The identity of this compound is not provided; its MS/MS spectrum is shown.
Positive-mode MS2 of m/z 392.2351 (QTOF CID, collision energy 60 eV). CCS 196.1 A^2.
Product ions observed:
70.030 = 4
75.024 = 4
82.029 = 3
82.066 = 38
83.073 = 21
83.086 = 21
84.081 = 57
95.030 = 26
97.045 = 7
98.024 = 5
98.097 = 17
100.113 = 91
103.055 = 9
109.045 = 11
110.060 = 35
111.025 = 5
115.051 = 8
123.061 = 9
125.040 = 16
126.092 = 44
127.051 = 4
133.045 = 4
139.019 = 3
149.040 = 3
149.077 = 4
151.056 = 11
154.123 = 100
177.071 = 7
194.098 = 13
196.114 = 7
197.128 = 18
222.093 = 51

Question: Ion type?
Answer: [M+H]+
Question: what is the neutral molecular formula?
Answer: C21H30FN3O3
Question: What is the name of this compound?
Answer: 2-[(4-fluorophenoxy)methyl]-N-[3-(2-methylpiperidin-1-yl)-3-oxopropyl]pyrrolidine-1-carboxamide
Question: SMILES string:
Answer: CC1CCCCN1C(=O)CCNC(=O)N1CCCC1COc1ccc(F)cc1
